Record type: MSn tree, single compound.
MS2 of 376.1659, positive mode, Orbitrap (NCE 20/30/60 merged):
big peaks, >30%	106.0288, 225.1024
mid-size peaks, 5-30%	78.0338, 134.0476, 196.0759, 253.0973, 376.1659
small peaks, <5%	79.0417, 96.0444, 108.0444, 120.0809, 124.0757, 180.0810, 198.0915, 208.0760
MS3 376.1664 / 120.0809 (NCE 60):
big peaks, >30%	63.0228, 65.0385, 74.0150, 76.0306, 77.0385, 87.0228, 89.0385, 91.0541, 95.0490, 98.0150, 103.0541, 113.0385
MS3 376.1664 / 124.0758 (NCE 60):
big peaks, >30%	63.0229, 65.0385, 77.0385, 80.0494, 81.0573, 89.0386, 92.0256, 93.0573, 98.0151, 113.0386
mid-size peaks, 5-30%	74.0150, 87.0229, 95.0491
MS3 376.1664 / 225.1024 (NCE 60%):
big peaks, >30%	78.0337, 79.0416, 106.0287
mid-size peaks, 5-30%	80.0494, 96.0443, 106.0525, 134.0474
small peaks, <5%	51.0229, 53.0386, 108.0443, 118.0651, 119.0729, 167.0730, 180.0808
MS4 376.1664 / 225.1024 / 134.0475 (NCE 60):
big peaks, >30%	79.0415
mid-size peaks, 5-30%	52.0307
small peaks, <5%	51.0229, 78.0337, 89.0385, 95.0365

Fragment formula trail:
C22H22N3O3+, minus C14H12N2O3 gives C8H10N+
C22H22N3O3+, minus C15H12N2O2 gives C7H10NO+
C22H22N3O3+, minus C8H9NO2 gives C14H13N2O+, minus C7H7 gives C7H6N2O+
ADDUCT: [M+H]+
FORMULA: C22H21N3O3
SMILES: COc1ccc(NC(=O)C(Cc2ccccc2)NC(=O)c2cccnc2)cc1
